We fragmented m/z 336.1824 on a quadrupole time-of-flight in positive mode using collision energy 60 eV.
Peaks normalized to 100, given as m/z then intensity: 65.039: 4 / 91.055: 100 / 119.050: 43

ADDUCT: [M+H]+
CANDIDATE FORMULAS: C19H21N5O (+1.5 ppm), C19H29NS2 (+2.9 ppm), C17H26N3O2P (-3.4 ppm), C11H25N7O3S (+3.5 ppm), C16H27F2NO2S (+6.2 ppm); 28 CHNOPSFCl formulas within 10 ppm
FORMULA: C19H21N5O
PRECURSOR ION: C19H22N5O+
SMILES: Cc1ccc(C(=O)N2CCC(Nc3ncnn4cccc34)CC2)cc1
NAME: 1-(4-methylbenzoyl)-N-{pyrrolo[2,1-f][1,2,4]triazin-4-yl}piperidin-4-amine
